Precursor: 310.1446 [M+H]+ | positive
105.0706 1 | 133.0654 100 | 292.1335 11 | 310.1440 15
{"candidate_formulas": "C14H22F3NOS (-0.3 ppm), C11H21ClFN5O2 (+1.8 ppm), C19H19NO3 (+2.7 ppm), C17H21F2NS (+3.4 ppm); 31 CHNOPSFCl formulas within 10 ppm", "formula": "C19H19NO3", "fragments": "292.1335 C19H18NO2+, 133.0654 C9H9O+", "name": "2-(2-ethylbenzoyl)-1,2,3,4-tetrahydroisoquinoline-8-carboxylic acid", "smiles": "CCc1ccccc1C(=O)N1CCc2cccc(C(=O)O)c2C1", "instrument": "Bruker timsTOF Pro 2", "collision_energy": "20 eV", "ccs": "169.2"}
